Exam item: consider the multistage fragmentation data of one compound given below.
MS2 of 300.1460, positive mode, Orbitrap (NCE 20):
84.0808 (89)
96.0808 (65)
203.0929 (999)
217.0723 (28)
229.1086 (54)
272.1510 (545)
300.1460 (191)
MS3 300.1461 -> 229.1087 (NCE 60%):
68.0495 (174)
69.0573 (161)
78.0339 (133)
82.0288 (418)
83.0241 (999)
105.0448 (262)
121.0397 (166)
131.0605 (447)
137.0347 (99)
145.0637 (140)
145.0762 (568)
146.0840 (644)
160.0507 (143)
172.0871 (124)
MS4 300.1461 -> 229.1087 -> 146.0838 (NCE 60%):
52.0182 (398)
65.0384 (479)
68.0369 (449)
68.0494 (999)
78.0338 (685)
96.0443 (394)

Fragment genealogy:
C15H18N5O2+ -(C3H5NO)-> C12H13N4O+ -(C3H3N2O)-> C9H10N2+
- Adduct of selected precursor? [M+H]+
- What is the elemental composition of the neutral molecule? C15H17N5O2
- 2D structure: C1CC1N1CCN(c2ccc(-c3nc(C)no3)cn2)CC1=O
